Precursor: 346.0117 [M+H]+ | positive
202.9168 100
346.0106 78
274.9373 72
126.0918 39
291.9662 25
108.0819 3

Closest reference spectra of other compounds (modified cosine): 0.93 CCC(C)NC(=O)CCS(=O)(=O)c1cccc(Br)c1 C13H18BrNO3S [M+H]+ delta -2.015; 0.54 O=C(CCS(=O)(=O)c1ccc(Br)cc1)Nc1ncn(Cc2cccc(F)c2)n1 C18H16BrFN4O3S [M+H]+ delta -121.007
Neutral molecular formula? C13H16BrNO3S
Functional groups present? amide, sulfone, benzene ring, aryl bromide
Best-matching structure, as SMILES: O=C(CCS(=O)(=O)c1cccc(Br)c1)NC1CCC1
Instrument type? Bruker timsTOF Pro 2
Energy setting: 20 eV
CCS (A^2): 173.9
